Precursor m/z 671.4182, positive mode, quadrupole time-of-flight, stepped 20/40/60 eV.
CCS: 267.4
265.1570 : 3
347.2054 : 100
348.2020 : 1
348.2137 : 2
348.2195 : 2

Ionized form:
[2M+Na]+
Which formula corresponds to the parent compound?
C16H28N4O3
Best-matching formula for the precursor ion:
C32H56N8NaO6+
Peak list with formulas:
347.2054 C16H28N4NaO3+
